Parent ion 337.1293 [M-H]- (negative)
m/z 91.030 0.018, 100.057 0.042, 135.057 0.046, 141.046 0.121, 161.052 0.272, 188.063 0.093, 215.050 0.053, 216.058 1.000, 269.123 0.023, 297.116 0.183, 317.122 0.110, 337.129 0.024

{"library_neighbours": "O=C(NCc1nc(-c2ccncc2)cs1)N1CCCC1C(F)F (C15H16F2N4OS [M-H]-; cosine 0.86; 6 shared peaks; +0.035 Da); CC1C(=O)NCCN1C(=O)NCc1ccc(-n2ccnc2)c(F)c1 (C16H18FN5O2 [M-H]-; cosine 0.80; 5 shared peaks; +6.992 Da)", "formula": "C16H17F3N4O", "smiles": "O=C(NCc1ccc(-n2ccnc2)c(F)c1)N1CCCC1C(F)F", "instrument": "Bruker timsTOF Pro 2", "collision_energy": "20/40/60 eV combined", "ccs": "191.5"}
